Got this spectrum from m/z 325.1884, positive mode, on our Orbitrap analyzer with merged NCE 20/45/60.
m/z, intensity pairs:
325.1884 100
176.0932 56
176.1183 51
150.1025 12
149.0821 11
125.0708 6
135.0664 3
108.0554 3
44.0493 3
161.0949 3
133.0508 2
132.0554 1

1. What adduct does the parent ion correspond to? [M+H]+
2. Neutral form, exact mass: 324.1811
3. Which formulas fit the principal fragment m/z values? 176.1183 C10H14N3+, 176.0932 C8H10N5+, 150.1025 C8H12N3+, 135.0664 C6H7N4+, 108.0554 C5H6N3+
4. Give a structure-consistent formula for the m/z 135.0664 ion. C6H7N4+
5. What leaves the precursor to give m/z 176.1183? C6H7N5
6. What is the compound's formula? C16H20N8
7. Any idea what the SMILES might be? Cc1cc(C)nc(N2CCN(c3ncnc4ncn(C)c34)CC2)n1
